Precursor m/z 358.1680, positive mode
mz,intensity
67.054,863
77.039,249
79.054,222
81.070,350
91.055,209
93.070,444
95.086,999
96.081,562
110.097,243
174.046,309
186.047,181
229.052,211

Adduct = [M+H]+
Candidate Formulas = C19H24N3O2P (+0.3 ppm), C12H28ClN5O3S (+1.6 ppm), C18H20FN5O2 (+1.7 ppm), C10H24FN7O4S (+3.6 ppm); 53 CHNOPSFCl formulas within 10 ppm
Formula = C18H20FN5O2
Smiles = N#Cc1c(F)cccc1-n1ccc(NC(=O)N2CCC(CCO)CC2)n1
Name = N-[1-(2-cyano-3-fluorophenyl)-1H-pyrazol-3-yl]-4-(2-hydroxyethyl)piperidine-1-carboxamide
Instrument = Bruker timsTOF Pro 2
Collision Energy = 60 eV
Ccs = 189.1
